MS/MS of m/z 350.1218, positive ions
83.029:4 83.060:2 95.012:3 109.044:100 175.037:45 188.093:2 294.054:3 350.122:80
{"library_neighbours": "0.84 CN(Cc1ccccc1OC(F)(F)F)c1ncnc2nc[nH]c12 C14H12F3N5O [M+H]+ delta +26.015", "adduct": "[M+H]+", "formula": "C16H14F3N5O", "fragments": "175.037 C8H6F3O+", "groups": "benzene ring; pyrazole; pyrimidine; trifluoromethyl", "smiles": "c1c(C)cnn1-c1cc(NCc2ccccc2OC(F)(F)F)ncn1", "instrument": "Orbitrap ID-X", "collision_energy": "stepped or merged NCE 20/45/60"}
